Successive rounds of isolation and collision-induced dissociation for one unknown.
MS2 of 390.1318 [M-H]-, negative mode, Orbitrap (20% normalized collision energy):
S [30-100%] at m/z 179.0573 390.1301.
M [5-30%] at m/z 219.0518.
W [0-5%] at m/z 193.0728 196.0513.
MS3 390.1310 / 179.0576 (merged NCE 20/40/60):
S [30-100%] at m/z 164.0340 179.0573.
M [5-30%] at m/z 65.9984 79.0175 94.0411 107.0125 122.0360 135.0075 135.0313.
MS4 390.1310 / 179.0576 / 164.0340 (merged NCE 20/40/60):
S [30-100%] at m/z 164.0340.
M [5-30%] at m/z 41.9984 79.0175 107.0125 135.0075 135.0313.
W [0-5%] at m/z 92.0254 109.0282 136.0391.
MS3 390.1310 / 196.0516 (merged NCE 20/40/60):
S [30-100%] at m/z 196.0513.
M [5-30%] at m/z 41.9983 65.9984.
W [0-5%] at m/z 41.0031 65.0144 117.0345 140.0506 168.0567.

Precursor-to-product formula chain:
C19H16N7O3-, minus C12H9N3O gives C7H7N4O2-, minus CH3 gives C6H4N4O2-
C19H16N7O3-, minus C8H10N4O2 gives C11H6N3O-
What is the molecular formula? C19H17N7O3. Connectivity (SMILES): Cn1c(=O)c2c(ncn2CC(=O)Nc2ccc(-c3ccccc3)nn2)n(C)c1=O.
